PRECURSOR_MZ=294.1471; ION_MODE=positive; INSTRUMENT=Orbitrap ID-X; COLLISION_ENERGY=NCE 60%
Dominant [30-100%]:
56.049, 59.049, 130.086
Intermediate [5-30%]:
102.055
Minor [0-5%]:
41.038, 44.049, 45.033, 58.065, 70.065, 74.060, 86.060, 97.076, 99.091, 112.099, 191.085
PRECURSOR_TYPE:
[M+H]+
What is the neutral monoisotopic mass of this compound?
293.1409
Best-matching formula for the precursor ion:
C11H24N3O4S+
Fragment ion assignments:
130.086 C6H12NO2+; 59.049 C3H7O+; 56.049 C3H6N+
Formula:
C11H23N3O4S
Unsaturation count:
2
What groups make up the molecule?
amide; tertiary amine; sulfonamide; piperazine
Resolved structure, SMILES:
CCOCC(=O)NCCN1CCN(S(C)(=O)=O)CC1
